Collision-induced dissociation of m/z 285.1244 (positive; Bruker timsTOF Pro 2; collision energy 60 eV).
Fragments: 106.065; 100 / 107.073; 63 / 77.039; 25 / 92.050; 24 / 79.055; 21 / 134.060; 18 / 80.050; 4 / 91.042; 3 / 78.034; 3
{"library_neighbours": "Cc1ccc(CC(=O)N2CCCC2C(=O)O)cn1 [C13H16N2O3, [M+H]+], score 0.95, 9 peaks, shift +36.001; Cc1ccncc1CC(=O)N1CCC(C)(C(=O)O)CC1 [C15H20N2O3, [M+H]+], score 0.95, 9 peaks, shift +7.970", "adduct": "[M+H]+", "neutral_mass": "284.1161", "candidate_formulas": "C16H16N2O3 (+3.6 ppm), C8H20N4O5S (+5.9 ppm), C11H14F2N6O (-9.1 ppm); 32 CHNOPSFCl formulas within 10 ppm", "formula": "C16H16N2O3", "name": "2-methyl-4-[2-(6-methylpyridin-3-yl)acetamido]benzoic acid", "smiles": "Cc1ccc(CC(=O)Nc2ccc(C(=O)O)c(C)c2)cn1"}
